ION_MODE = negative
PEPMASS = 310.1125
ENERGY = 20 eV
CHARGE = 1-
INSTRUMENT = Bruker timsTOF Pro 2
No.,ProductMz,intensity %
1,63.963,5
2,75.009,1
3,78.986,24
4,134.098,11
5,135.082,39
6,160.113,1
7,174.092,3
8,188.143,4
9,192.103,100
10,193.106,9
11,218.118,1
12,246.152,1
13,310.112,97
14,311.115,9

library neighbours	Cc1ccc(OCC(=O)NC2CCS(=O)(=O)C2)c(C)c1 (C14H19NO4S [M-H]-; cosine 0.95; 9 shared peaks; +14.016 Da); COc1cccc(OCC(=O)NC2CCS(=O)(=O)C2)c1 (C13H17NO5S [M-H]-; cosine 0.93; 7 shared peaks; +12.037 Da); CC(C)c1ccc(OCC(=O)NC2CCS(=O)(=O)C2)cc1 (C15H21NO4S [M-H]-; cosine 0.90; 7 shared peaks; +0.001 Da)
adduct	[M-H]-
formula	C15H21NO4S
smiles	Cc1cc(C)c(OCC(=O)NC2CCS(=O)(=O)C2)c(C)c1
